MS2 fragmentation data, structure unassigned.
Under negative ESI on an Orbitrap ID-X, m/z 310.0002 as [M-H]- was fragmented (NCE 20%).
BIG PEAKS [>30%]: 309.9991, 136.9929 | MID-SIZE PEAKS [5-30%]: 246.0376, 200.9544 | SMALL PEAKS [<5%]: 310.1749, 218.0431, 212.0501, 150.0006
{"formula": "C13H10FNO3S2", "smiles": "O=C1CS(=O)(=O)N(Cc2cccc(F)c2)c2ccsc21"}
